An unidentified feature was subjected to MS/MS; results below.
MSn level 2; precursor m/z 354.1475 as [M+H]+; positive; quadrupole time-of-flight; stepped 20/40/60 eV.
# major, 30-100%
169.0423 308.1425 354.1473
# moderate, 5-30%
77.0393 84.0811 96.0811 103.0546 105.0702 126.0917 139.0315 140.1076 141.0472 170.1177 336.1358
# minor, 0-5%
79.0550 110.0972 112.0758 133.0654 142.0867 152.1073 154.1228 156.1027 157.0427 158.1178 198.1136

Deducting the [M+H]+ adduct from the precursor gives 354.1475 - 1.0073 = 353.1402 Da.
Accurate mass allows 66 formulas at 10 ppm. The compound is C18H24ClNO4 (+2.4 ppm, 7 rings plus double bonds).
Candidate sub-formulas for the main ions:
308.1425 C17H23ClNO2+, loss of formic acid (or H2O + CO) (CH2O2)
169.0423 C9H10ClO+, loss of C9H15NO3
141.0472 C8H10Cl+, loss of C10H15NO4
140.1076 C8H14NO+, loss of C10H11ClO3
139.0315 C8H8Cl+, loss of C10H17NO4
126.0917 C7H12NO+, loss of C11H13ClO3
103.0546 C8H7+, loss of C10H18ClNO4
96.0811 C6H10N+, loss of C12H15ClO4
84.0811 C5H10N+, loss of C13H15ClO4; tetrahydropyridinium (piperidine type)
Fragment-to-structure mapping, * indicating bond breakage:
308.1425 *CCC1CCCN(C(=O)COc2cc(C)c(Cl)c(C)c2)C1
169.0423 *COc1cc(C)c(Cl)c(C)c1
141.0472 *c1cc(C)c(Cl)c(C)c1
139.0315 *c1cc(C)c(Cl)c(C)c1
Annotation: Cc1cc(OCC(=O)N2CCCC(CCC(=O)O)C2)cc(C)c1Cl, C18H24ClNO4
